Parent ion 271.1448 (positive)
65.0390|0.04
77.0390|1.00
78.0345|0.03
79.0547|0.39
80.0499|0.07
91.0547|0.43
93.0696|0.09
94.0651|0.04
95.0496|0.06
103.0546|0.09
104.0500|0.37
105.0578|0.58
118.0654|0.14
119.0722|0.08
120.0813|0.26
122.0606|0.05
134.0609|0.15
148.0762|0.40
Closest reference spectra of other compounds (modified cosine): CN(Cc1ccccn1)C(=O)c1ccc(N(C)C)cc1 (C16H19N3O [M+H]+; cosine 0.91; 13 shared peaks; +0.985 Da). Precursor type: [M+H]+. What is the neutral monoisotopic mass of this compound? 270.1368. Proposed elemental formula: C16H18N2O2. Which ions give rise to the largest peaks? 148.0762 C9H10NO+; 105.0578 C7H7N+; 91.0547 C7H7+; 79.0547 C6H7+; 77.0390 C6H5+. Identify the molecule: 4-(dimethylamino)-N-(4-methoxyphenyl)benzamide. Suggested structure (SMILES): c1cc(C(=O)Nc2ccc(OC)cc2)ccc1N(C)C. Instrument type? Bruker timsTOF Pro 2. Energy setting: 60 eV. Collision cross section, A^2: 165.1.
